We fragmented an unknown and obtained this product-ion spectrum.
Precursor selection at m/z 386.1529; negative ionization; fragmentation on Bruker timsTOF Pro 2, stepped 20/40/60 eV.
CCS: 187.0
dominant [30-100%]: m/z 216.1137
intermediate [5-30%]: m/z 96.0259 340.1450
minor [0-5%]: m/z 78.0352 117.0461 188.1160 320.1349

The [M+HCOO]- assignment implies a neutral mass of 386.1529 - 44.9982 = 341.1547 Da.
formula_candidates=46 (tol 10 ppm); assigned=C19H20FN3O2; error=+2.2 ppm; rdbe=11
Proposed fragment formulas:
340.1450 C19H19FN3O2-, loss of formic acid from the adduct (CH2O2)
216.1137 C12H14N3O-, loss of C8H7FO3
96.0259 C5H3FN-, loss of C15H18N2O4
What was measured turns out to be N(CC1CCCCN1C(=O)c1ccncc1F)C(=O)c1ccccc1, i.e. C19H20FN3O2.
